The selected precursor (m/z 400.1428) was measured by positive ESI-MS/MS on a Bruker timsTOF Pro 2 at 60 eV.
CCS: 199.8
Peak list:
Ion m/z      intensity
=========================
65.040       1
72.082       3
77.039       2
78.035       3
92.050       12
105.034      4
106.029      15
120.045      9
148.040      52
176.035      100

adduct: [M+H]+
precursor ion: C21H23ClN3O3+
fragments: 176.035 C9H6NO3+, 148.040 C8H6NO2+, 120.045 C7H6NO+, 106.029 C6H4NO+, 92.050 C6H6N+
diagnostic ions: 105.034 = benzoyl
formula: C21H22ClN3O3
rdbe: 12
smiles: O=C1COc2cc(C(=O)NCC(c3cccc(Cl)c3)N3CCCC3)ccc2N1
